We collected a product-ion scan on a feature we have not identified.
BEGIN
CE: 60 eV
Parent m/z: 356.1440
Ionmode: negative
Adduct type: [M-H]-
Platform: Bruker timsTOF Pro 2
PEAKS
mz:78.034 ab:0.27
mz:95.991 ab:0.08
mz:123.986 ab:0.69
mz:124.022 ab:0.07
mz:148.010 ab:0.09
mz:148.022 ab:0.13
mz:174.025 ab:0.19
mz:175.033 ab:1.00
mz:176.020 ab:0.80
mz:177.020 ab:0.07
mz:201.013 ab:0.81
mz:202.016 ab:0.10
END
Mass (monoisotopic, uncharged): 357.1511
Note: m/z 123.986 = C5H2NOS-
What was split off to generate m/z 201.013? C9H17NO
Identify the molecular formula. C19H23N3O2S
Which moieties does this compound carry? amide; pyridine; thiophene
Resolved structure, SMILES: CC1(C)CCC(NC(=O)c2sccc2NC(=O)c2ccncc2)CC1
